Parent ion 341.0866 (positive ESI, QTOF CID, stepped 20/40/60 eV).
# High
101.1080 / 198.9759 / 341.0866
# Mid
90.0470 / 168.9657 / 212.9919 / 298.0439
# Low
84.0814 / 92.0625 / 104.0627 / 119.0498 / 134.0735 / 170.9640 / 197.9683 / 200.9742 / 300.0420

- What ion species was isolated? [M+H]+
- So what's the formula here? C15H21BrN2O2
- Annotated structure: C(=O)(CCc1cc(Br)ccc1OC)N1CCCNCC1
